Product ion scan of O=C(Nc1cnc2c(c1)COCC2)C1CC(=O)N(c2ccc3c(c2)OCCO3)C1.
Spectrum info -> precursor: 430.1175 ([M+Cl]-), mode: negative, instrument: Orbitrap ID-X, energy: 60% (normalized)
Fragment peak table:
203.0827; 100 <C11H11N2O2-> / 231.0777; 72 <C12H11N2O3-> / 173.0720; 21 <C10H9N2O-> / 149.0716; 13 <C8H9N2O-> / 176.0352; 8 <C9H6NO3-> / 201.0669; 7 <C11H9N2O2-> / 157.0769; 7 <C10H9N2->
